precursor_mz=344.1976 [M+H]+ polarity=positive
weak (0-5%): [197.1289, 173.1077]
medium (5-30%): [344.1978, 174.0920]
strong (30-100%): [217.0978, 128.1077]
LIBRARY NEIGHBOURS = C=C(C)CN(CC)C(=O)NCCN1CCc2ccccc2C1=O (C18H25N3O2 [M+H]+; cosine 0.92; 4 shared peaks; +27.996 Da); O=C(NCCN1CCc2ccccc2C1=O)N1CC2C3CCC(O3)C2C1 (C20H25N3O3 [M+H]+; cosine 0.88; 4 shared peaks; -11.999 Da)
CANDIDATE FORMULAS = C19H25N3O3 (+2.1 ppm), C19H28ClF2N (+7.3 ppm), C17H24F3N3O (+9.3 ppm); 40 CHNOPSFCl formulas within 10 ppm
FORMULA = C19H25N3O3
FRAGMENTS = 217.0978 C12H13N2O2+; 174.0920 C11H12NO+; 128.1077 C7H14NO+
SMILES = O=C(NCCN1CCc2ccccc2C1=O)N1CCC2(CCOC2)C1
INSTRUMENT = Bruker timsTOF Pro 2
COLLISION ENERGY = 20 eV
CCS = 188.1
